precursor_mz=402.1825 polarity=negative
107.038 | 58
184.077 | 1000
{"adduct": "[M-H]-", "neutral_mass": "403.1896", "formula": "C24H25N3O3", "fragments": "184.077 C12H10NO-, 107.038 C6H5NO-", "rdbe": "14", "smiles": "O=C(CN1CCN(c2ccc(O)cc2)CC1)Nc1ccccc1Oc1ccccc1", "instrument": "Bruker timsTOF Pro 2", "collision_energy": "stepped 20/40/60 eV", "ccs": "207.8"}
